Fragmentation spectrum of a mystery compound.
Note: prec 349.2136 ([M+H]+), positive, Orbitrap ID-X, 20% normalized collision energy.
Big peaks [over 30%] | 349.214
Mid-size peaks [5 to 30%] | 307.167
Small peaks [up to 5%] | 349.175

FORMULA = C20H24N6
NAME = 1-(propan-2-yl)-2-[5-(pyrimidin-4-yl)-octahydropyrrolo[3,4-c]pyrrol-2-yl]-1H-1,3-benzodiazole
SMILES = CC(C)n1c(N2CC3CN(c4ccncn4)CC3C2)nc2ccccc21
